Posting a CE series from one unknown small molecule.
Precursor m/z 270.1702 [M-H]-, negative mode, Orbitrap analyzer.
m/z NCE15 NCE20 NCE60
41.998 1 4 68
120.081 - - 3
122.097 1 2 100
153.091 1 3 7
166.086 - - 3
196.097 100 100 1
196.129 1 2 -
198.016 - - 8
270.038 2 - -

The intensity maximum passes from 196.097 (C10H14NO3-) at low energy to 122.097 (C8H12N-) at high energy.
Top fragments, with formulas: 196.097 C10H14NO3-, 122.097 C8H12N-, 41.998 CNO-. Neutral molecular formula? C14H25NO4. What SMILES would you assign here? C(C1CCCCC1)C(NC(=O)OC(C)(C)C)C(=O)O. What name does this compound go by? Boc-dl-cha-oh.
